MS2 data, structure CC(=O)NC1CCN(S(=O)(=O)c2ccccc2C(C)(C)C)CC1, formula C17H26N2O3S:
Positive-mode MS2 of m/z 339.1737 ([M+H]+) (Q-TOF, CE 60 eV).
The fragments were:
105.0703 9
91.0544 100
82.0653 16
77.0387 2
68.0498 3
65.0390 3
Ion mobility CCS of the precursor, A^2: 176.3
